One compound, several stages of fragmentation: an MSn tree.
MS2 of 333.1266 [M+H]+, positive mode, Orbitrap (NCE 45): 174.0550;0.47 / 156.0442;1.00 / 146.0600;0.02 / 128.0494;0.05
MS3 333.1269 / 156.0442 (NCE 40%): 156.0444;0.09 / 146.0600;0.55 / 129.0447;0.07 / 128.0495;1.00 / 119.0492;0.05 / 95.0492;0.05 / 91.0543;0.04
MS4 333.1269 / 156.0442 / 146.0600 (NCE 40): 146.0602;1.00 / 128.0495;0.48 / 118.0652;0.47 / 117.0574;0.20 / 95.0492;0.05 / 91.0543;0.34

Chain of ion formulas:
C17H21N2O3S+, minus C7H15NO2S gives C10H6NO+
Proposed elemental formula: C17H20N2O3S. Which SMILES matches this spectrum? CS(=O)(=O)C1CCCN(C(=O)c2cccc3cccnc23)CC1.
